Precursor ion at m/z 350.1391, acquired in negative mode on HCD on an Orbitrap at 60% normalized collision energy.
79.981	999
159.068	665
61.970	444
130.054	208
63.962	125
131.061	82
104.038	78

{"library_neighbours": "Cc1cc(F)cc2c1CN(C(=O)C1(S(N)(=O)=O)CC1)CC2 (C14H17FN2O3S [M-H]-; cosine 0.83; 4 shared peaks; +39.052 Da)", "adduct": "[M+Cl]-", "candidate_formulas": "C16H21N5O2 (+0.6 ppm), C13H25ClF3N3 (+2.5 ppm), C10H27Cl2N7 (-2.5 ppm), C11H21F4N5O (+4.7 ppm); 12 CHNOPSFCl formulas within 5 ppm", "formula": "C16H21N5O2", "smiles": "c1(-n2ccnn2)cccc(NC(=O)NCC2(CCOC)CC2)c1"}
